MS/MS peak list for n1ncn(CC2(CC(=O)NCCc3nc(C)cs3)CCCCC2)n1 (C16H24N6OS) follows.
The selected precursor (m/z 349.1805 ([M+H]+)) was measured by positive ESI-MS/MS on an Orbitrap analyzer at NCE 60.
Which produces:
126.037 100
114.037 38
67.054 18
73.010 10
109.101 10
95.085 10
153.138 9
143.063 7
154.122 6
169.043 4
151.123 3
81.069 3
55.017 2
